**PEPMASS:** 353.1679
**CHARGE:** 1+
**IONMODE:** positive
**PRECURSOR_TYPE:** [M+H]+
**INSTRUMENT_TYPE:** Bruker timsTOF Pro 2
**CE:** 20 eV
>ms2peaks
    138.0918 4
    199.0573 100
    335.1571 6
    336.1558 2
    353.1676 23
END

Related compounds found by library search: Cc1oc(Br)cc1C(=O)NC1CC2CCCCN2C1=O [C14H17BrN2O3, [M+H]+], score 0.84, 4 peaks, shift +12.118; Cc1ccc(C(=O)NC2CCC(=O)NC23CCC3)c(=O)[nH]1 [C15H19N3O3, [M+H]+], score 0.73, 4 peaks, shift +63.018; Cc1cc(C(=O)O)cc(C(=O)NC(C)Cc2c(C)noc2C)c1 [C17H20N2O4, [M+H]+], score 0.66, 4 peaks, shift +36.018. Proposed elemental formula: C18H22F2N2O3. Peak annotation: 335.1571 C18H21F2N2O2+; 199.0573 C10H9F2O2+; 138.0918 C8H12NO+. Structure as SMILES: C1(=O)CCC(NC(=O)c2cc(C)c(OC(F)F)c(C)c2)C2(CCC2)N1.
